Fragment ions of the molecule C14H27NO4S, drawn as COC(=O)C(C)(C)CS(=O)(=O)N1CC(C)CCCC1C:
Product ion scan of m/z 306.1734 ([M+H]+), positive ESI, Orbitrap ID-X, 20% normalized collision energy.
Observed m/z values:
59.0489	176
69.0695	396
111.1164	388
115.0750	95
128.1430	75
164.0373	44
179.0370	999
274.1472	200
